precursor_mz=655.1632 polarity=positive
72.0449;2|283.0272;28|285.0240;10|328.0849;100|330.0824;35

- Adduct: [2M+H]+
- Neutral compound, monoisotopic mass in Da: 327.0775
- what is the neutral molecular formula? C17H14ClN3O2
- Structural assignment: CN(C)C(=O)c1cc(NC(=O)c2cccc(C#N)c2)ccc1Cl
- Which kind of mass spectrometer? Bruker timsTOF Pro 2
- CE: stepped 20/40/60 eV
- Collision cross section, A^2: 247.2
